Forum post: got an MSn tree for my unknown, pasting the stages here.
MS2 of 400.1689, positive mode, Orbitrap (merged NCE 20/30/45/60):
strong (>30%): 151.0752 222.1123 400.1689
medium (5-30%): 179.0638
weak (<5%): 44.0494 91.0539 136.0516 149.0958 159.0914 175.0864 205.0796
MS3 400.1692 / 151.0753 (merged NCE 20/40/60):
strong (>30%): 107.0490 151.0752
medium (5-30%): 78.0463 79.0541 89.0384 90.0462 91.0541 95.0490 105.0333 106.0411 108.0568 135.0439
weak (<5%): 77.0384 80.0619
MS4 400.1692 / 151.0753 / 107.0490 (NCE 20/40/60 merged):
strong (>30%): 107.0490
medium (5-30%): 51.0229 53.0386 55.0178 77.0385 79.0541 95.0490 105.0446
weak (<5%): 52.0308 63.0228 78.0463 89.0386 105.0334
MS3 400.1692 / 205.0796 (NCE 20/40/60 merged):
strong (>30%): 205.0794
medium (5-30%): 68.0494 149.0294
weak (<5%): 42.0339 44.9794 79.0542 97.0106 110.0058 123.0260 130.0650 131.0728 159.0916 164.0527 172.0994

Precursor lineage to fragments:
C21H26N3O3S+, minus C12H15N3OS gives C9H11O2+, minus C2H4O gives C7H7O+
C21H26N3O3S+, minus C10H13NO3 gives C11H13N2S+
- Precursor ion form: [M+H]+
- Elemental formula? C21H25N3O3S
- Candidate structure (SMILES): COc1ccc(CC(=O)NCCn2nc(C)c(-c3ccsc3)c2C)cc1OC
